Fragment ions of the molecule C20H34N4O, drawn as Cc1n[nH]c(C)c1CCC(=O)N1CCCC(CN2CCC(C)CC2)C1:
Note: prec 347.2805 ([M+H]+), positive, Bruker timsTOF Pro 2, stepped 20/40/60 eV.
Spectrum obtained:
≤ 5 %: 140.108 [C8H14NO+] 248.175 [C14H22N3O+]
5–30 %: 98.097 [C6H12N+] 112.112 [C7H14N+] 151.087 [C8H11N2O+] 197.201 [C12H25N2+]
> 30 %: 109.076 [C6H9N2+] 347.281 [C20H35N4O+]
CCS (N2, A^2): 179.8
